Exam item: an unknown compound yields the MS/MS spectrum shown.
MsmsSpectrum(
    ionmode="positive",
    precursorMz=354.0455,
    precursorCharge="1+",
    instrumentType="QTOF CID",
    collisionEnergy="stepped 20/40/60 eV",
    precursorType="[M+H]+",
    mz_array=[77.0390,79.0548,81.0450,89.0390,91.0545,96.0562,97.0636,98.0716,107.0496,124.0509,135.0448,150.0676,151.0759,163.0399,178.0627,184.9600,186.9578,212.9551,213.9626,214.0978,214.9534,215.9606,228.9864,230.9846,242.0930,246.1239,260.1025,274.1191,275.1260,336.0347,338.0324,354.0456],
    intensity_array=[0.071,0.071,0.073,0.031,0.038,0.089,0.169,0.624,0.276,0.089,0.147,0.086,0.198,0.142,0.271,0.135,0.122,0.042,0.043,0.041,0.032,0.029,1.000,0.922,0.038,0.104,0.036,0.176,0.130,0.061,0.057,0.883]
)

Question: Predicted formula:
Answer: C14H16BrN3O3
Question: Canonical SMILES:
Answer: COc1cc(Br)c(CC(=O)Nc2ccn(C)n2)cc1OC
